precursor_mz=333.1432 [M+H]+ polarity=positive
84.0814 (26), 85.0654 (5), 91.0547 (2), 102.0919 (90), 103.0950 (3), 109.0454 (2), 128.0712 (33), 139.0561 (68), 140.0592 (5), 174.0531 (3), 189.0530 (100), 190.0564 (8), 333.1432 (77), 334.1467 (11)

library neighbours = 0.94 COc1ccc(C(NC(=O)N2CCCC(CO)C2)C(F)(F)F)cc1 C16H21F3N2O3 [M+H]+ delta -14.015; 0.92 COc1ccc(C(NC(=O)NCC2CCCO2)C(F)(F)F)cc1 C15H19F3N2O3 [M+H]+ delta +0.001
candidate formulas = C10H23ClF2N6S (-0.7 ppm), C11H21N6O4P (-0.8 ppm), C15H19F3N2O3 (+3.5 ppm), C8H22F2N8S2 (-5.3 ppm); 62 CHNOPSFCl formulas within 10 ppm
formula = C15H19F3N2O3
precursor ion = C15H20F3N2O3+
smiles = COc1ccc(C(NC(=O)N2CCCC2CO)C(F)(F)F)cc1
name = 2-(hydroxymethyl)-N-[2,2,2-trifluoro-1-(4-methoxyphenyl)ethyl]pyrrolidine-1-carboxamide
instrument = Bruker timsTOF Pro 2
collision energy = 20/40/60 eV combined
